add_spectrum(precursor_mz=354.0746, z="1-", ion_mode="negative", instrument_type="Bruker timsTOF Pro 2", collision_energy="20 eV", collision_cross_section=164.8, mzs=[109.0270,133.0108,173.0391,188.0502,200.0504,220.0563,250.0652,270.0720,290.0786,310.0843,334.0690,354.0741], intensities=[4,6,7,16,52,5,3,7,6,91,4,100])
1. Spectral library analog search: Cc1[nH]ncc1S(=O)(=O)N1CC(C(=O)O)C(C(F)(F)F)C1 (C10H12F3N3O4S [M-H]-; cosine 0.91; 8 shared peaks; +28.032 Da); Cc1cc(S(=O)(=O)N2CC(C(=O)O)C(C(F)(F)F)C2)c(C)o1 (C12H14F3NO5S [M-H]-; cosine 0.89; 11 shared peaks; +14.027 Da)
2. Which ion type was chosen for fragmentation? [M-H]-
3. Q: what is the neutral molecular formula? C12H16F3N3O4S
4. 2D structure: Cc1nn(C)c(C)c1S(=O)(=O)N1CC(C(=O)O)C(C(F)(F)F)C1
